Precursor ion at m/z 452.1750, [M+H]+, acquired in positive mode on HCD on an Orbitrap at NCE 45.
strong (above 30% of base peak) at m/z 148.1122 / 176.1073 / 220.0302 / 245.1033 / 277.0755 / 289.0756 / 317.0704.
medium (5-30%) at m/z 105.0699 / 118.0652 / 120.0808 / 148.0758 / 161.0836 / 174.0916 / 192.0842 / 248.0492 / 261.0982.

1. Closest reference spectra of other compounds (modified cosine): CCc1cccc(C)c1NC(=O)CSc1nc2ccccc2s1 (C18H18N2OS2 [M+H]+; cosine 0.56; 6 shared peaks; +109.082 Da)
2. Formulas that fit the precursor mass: C23H25N5O3S (-0.2 ppm), C12H30FN7O6S2 (-1.3 ppm), C18H28F3N5OS2 (-2.2 ppm), C21H32Cl2FNO4 (-3.4 ppm); 102 CHNOPSFCl formulas within 5 ppm
3. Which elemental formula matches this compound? C23H25N5O3S
4. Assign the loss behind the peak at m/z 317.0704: C9H13N
5. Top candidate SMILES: CCN(C(=O)CSc1nc2cc(OC)c(OC)cc2c2nc(C)nn12)c1cccc(C)c1
